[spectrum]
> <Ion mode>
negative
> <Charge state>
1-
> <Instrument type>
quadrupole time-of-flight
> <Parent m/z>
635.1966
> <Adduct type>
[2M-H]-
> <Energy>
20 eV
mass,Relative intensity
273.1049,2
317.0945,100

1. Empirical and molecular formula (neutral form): C16H15FN2O4
2. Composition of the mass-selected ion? C32H29F2N4O8-
3. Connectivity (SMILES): Cc1nc2cc(F)ccc2cc1C(=O)N1CCOCC1C(=O)O
